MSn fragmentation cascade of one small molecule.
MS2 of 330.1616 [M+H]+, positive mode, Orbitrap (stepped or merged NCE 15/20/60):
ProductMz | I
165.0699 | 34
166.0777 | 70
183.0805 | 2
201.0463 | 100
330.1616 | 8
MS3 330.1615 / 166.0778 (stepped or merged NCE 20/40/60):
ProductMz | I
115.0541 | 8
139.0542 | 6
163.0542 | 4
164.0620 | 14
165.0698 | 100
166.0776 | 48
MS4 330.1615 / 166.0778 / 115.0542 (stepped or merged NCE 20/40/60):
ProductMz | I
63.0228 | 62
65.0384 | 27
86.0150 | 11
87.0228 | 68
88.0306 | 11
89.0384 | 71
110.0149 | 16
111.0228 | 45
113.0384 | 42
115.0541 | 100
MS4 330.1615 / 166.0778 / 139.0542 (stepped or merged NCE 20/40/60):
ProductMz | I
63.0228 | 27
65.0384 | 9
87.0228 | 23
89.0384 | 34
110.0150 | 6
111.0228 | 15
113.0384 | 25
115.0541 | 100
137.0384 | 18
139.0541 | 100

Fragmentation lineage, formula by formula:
C20H25ClNO+, minus C7H15ClNO gives C13H10+, minus C4H3 gives C9H7+
C20H25ClNO+, minus C7H15ClNO gives C13H10+, minus C2H3 gives C11H7+
1. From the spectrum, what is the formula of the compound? C20H24ClNO
2. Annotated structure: Clc1ccc(C(OCCN2CCCCC2)c2ccccc2)cc1
3. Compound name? cloperastine
